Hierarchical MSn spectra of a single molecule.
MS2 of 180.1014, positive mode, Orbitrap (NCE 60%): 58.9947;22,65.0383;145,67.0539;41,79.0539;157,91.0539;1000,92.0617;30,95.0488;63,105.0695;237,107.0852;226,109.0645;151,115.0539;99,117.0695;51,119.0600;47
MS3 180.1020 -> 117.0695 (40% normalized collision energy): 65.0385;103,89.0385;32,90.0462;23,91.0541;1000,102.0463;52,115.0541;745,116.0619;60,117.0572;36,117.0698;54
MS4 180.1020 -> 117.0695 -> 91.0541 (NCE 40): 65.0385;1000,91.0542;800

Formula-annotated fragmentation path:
C10H14NO2+ -(CH5NO2)-> C9H9+ -(C2H2)-> C7H7+
{"adduct": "[M+H]+", "formula": "C10H13NO2", "smiles": "Cc1cc(C)cc(C(N)C(=O)O)c1"}
